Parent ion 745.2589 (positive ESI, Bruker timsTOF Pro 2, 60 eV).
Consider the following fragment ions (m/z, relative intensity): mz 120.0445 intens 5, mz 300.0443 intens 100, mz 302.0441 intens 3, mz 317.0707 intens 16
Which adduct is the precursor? [2M+H]+. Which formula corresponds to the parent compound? C18H20N4O3S. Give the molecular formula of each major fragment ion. 120.0445 C7H6NO+. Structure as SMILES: CC(C)(C)NC(=O)c1ccc(NS(=O)(=O)c2c[nH]c3ncccc23)cc1. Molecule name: N-tert-butyl-4-{1H-pyrrolo[2,3-b]pyridine-3-sulfonamido}benzamide.
